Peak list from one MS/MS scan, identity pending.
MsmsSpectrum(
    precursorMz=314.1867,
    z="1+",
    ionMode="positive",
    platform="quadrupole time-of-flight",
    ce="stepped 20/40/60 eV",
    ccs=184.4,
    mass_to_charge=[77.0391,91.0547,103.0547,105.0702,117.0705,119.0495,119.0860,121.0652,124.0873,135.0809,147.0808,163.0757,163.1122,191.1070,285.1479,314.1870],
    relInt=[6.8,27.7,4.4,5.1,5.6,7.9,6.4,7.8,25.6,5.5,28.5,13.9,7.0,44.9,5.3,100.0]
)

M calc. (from [M+H]+): 314.1867 - 1.0073 = 313.1794 Da
Filtering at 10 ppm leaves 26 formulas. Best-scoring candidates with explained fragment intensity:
C18H23N3O2 +1.3 ppm, 100%
C15H24FN3O3 -2.4 ppm, 97%
C16H28NO3P -4.0 ppm, 85%
C15H27N3O2S -9.5 ppm, 97%
Looks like C18H23N3O2 is the answer: fragments fit, +1.3 ppm, RDBE 9.
Can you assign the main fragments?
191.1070 C12H15O2+, loss of C6H9N3
163.0757 C10H11O2+, loss of C8H13N3
147.0808 C10H11O+, loss of C8H13N3O
124.0873 C6H10N3+, loss of C12H14O2
121.0652 C8H9O+, loss of C10H15N3O
119.0495 C8H7O+, loss of C10H17N3O
91.0547 C7H7+, loss of C11H17N3O2; benzyl/tropylium
Bond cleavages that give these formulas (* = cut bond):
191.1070 *Cc1cc2c(cc1OCC)CC(C)O2
147.0808 *Cc1cc2c(cc1*)CC(C)O2
124.0873 *Nc1cc(C)nc(C)n1
Compound: CCOc1cc2c(cc1CNc1cc(C)nc(C)n1)OC(C)C2; Formula: C18H23N3O2
